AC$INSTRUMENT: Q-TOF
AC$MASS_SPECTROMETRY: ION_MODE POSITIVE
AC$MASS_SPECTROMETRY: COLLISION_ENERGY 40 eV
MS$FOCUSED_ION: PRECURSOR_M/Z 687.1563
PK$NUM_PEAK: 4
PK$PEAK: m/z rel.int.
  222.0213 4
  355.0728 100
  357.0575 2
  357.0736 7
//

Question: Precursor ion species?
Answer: [2M+Na]+
Question: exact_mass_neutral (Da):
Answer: 332.0831
Question: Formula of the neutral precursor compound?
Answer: C16H16N2O4S
Question: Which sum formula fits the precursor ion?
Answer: C32H32N4NaO8S2+
